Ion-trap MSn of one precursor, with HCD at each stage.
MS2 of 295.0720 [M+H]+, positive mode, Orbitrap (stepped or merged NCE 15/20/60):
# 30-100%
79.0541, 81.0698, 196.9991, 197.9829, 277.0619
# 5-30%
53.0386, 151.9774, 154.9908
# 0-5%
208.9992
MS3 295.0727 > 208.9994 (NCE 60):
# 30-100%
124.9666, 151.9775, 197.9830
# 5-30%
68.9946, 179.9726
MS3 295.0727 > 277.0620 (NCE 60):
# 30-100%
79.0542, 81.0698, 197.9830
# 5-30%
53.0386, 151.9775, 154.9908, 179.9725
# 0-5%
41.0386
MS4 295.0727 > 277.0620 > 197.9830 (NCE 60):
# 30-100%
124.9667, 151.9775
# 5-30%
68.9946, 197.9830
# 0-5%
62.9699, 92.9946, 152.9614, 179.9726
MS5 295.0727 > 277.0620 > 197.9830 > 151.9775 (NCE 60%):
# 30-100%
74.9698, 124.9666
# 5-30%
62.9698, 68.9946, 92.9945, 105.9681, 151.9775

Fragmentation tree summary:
C11H14F3N2O2S+ -(C5H10O)-> C6H4F3N2OS+
C11H14F3N2O2S+ -(H2O)-> C11H12F3N2OS+
Elemental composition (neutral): C11H13F3N2O2S. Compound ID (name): N-[(1-hydroxycyclopentyl)methyl]-5-(trifluoromethyl)-1,3-thiazole-4-carboxamide. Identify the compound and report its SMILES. O=C(NCC1(O)CCCC1)c1ncsc1C(F)(F)F.
